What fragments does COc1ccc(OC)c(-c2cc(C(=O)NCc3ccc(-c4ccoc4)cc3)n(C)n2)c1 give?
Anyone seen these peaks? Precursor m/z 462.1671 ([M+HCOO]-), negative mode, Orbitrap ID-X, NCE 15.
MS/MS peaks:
44.9976; I=35 / 394.0833; I=5 / 416.1615; I=100 (C24H22N3O4-)
